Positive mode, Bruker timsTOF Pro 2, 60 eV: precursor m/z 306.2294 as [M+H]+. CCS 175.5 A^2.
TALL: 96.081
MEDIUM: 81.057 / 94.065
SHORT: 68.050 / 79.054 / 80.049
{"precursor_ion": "C16H28N5O+", "formula": "C16H27N5O", "smiles": "CCn1cnnc1C1CCN(CC(=O)N2CCCCC2)CC1"}
